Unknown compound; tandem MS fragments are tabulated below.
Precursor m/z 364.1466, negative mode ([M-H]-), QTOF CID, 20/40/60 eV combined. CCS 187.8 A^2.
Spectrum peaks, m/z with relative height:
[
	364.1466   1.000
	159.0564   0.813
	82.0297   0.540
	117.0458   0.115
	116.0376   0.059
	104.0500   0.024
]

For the [M-H]- case the neutral comes to 364.1466 + 1.0073 = 365.1539 Da.
At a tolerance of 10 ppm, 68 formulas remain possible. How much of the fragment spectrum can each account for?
C21H20FN3O2 -0.2 ppm, 100%
C11H18F3N9O2 +0.9 ppm, 100%
C14H20FN9S -2.1 ppm, 100%
C24H19N3O +2.9 ppm, 100%
C13H19N9O4 -5.8 ppm, 100%
Same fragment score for C21H20FN3O2 and C24H19N3O; reported formula C21H20FN3O2 (error -0.2 ppm, RDBE 13).
Fragment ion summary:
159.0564 C9H7N2O-, loss of C12H12FNO
117.0458 C7H5N2-, loss of C14H14FNO2
116.0376 C7H4N2-, loss of C14H15FNO2
82.0297 C4H4NO-, loss of C17H15FN2O
The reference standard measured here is N-({1-[(4-fluorophenyl)methyl]cyclopropyl}methyl)-5-methyl-3-(pyridin-3-yl)-1,2-oxazole-4-carboxamide, C21H20FN3O2, Cc1onc(-c2cccnc2)c1C(=O)NCC1(Cc2ccc(F)cc2)CC1.
